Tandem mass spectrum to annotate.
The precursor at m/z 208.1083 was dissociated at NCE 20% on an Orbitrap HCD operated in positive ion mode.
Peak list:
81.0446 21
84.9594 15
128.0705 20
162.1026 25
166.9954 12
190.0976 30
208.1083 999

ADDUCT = [M+H]+
NEUTRAL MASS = 207.1008
PRECURSOR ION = C10H14N3O2+
FORMULA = C10H13N3O2
RDBE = 6
GROUPS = carboxylic acid; piperidine
SMILES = O=C(O)C1CCN(c2cnccn2)CC1
